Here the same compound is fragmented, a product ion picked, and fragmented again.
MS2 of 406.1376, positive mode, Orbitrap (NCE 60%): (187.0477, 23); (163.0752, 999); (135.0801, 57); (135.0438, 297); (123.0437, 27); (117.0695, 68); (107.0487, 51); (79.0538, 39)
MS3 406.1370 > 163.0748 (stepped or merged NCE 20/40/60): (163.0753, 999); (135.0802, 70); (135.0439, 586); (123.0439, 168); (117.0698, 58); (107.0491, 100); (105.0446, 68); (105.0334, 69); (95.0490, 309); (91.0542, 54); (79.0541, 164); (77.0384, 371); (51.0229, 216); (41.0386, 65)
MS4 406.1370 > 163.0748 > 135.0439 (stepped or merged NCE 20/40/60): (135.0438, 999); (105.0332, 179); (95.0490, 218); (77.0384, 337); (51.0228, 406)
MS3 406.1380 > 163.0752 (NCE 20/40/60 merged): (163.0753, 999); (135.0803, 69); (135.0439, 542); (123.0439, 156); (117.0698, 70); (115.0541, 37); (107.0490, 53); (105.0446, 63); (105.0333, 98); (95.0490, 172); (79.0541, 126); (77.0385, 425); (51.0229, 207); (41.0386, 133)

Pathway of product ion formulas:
C20H19F3N3O3+ -(C10H8F3N3O)-> C10H11O2+ -(C2H4)-> C8H7O2+
Adduct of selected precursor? [M+H]+. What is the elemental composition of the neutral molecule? C20H18F3N3O3. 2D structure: O=C(Cn1c(C(F)(F)F)nc2ccccc21)NCc1ccc2c(c1)OCCCO2. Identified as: N-[(3,4-DIHYDRO-2H-1,5-BENZODIOXEPIN-7-YL)METHYL]-2-[2-(TRIFLUOROMETHYL)-1H-1,3-BENZODIAZOL-1-YL]ACETAMIDE.
